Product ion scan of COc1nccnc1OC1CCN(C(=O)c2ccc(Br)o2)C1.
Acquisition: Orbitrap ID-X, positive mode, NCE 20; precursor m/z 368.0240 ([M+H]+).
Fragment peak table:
127.0501 | 11;
162.0549 | 3;
172.9233 | 59;
241.9812 | 100;
326.9657 | 2;
368.0237 | 3
